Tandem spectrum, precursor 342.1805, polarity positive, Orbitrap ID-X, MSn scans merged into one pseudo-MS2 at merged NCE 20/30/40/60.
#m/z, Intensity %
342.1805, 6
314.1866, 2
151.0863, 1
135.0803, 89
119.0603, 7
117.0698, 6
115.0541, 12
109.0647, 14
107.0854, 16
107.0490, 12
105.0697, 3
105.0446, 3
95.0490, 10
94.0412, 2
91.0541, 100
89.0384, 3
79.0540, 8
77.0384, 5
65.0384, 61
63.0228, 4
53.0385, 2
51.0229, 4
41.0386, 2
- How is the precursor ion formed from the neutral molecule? [M+H]+
- MolecularFormula: C19H23N3O3
- Rings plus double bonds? 10
- SMILES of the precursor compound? CCOc1ccccc1CN1CCN(c2ccnc(OC)c2)C(=O)C1
